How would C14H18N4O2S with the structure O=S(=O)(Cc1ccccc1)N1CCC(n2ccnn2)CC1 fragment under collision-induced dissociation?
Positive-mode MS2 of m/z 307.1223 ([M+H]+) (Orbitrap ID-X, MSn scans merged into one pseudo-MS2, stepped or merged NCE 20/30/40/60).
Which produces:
strong (>30%): 91.0540 [C7H7+]
medium (5-30%): 160.0867 174.1277 84.0805 [C5H10N+] 65.0385 [C5H5+] 130.0319 [C5H8NOS+] 307.1223 [C14H19N4O2S+]
weak (<5%): 67.0540 [C5H7+] 243.1604 70.0396 [C2H4N3+] 55.0540 [C4H7+] 173.1199 56.0492 [C3H6N+]
